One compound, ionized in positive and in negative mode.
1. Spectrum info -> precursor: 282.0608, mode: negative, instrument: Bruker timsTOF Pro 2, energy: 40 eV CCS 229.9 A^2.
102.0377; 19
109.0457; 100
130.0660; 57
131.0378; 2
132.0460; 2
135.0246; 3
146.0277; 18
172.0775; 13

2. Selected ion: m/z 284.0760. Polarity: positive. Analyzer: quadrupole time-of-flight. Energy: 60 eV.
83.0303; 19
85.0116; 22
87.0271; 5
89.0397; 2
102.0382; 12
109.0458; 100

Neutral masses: 283.0681 from 282.0608 as [M-H]-, 283.0687 from 284.0760 as [M+H]+.
Question: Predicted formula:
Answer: C13H14FNO3S
Question: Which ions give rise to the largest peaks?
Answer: from the [M+H]+ precursor, 109.0458 C7H6F+, 102.0382 C4H8NS+, 87.0271 C4H7S+
Question: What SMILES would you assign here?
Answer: O=C(Cc1ccccc1F)NC1(C(=O)O)CCSC1
Question: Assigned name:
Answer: 3-[2-(2-fluorophenyl)acetamido]thiolane-3-carboxylic acid
